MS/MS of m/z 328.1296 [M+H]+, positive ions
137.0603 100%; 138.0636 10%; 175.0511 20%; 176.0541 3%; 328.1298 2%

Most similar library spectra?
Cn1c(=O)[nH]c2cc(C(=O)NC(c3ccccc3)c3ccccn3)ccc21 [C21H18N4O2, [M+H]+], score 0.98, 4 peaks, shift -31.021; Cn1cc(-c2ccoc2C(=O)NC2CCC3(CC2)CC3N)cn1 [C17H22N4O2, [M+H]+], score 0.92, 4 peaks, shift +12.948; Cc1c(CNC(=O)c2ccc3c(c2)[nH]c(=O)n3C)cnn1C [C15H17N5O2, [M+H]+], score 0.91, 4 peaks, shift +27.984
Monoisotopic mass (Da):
327.1219
What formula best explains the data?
C17H17N3O4
Label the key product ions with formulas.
175.0511 C9H7N2O2+, 137.0603 C8H9O2+
Translate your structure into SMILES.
COc1ccc(CNC(=O)c2ccc3c(c2)[nH]c(=O)n3C)cc1O
Identify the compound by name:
N-[(3-hydroxy-4-methoxyphenyl)methyl]-1-methyl-2-oxo-2,3-dihydro-1H-1,3-benzodiazole-5-carboxamide
Instrument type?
Bruker timsTOF Pro 2
Energy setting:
20 eV
Collision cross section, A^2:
183.3
